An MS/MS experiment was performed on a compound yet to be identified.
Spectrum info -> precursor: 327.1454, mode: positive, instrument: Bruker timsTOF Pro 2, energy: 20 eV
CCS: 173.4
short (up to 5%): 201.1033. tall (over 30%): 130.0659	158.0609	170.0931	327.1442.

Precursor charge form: [M+H]+. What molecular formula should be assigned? C17H18N4O3. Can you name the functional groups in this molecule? amide, benzene ring, indole, morpholine. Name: 2-(1H-indol-3-yl)-1-[2-(5-methyl-1,3,4-oxadiazol-2-yl)morpholin-4-yl]ethan-1-one. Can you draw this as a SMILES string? Cc1nnc(C2CN(C(=O)Cc3c[nH]c4ccccc34)CCO2)o1.
